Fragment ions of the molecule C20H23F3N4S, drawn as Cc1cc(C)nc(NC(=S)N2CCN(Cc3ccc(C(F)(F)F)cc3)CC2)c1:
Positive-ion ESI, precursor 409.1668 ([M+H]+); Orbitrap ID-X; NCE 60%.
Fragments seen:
strong (>30%): 165.0484 [C8H9N2S+]
medium (5-30%): 106.0652 [C7H8N+] 124.0758 159.0419 [C8H6F3+]
weak (<5%): 79.0542 [C6H7+] 85.0760 [C4H9N2+] 245.1269 [C12H16F3N2+]
